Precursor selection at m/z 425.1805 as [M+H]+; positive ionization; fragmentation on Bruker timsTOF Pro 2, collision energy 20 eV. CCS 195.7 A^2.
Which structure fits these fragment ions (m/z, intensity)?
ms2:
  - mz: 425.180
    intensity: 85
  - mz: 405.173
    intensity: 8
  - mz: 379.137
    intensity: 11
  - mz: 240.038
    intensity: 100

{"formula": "C20H23F3N4O3", "smiles": "CCOC(=O)CCC1CCCN(C(=O)c2cnn(-c3ccccn3)c2C(F)(F)F)C1"}
